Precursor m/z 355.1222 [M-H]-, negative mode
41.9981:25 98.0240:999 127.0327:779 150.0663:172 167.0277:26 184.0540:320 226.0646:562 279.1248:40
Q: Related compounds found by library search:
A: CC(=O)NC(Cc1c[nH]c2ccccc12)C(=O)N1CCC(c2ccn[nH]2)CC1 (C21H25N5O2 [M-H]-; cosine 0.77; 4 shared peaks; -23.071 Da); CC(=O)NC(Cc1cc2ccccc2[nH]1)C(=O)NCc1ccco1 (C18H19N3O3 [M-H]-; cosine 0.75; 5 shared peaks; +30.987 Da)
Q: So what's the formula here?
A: C18H20N4O2S
Q: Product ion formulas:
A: 226.0646 C9H12N3O2S-; 184.0540 C7H10N3OS-; 127.0327 C5H7N2S-; 98.0240 C4H4NO2-
Q: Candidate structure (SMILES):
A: CC(=O)NC(Cc1c[nH]c2ccccc12)C(=O)Nc1nc(C)c(C)s1
Q: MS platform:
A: Orbitrap ID-X
Q: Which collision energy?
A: NCE 30%
